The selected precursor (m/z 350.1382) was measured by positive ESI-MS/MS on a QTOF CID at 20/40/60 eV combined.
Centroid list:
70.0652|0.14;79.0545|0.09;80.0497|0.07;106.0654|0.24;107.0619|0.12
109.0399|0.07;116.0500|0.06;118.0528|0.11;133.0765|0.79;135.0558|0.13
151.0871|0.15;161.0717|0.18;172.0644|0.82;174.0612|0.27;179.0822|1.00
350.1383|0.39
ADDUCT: [M+H]+
NEUTRAL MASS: 349.1306
PRECURSOR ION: C16H21ClN5O2+
FORMULA: C16H20ClN5O2
GROUPS: amide; pyrrolidine; pyrazole; aryl chloride
SMILES: O=C(c1c[nH]nc1C1CCOCC1)N1CCC(n2cc(Cl)cn2)C1
